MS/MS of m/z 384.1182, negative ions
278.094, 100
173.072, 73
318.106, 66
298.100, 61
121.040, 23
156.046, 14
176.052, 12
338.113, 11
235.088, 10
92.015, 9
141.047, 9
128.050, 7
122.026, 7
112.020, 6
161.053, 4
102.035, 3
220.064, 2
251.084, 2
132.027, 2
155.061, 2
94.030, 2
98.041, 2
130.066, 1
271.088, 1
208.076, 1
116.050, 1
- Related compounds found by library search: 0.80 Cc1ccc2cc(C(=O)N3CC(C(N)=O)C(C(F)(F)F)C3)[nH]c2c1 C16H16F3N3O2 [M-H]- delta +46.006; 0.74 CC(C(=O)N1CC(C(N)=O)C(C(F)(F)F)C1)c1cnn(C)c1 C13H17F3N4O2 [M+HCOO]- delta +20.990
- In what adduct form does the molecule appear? [M+HCOO]-
- Formula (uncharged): C16H16F3N3O2
- Structure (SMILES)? N#Cc1ccc(CCC(=O)N2CC(C(N)=O)C(C(F)(F)F)C2)cc1
- Which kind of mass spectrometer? Bruker timsTOF Pro 2
- CE: 20/40/60 eV combined
- CCS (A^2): 182.8
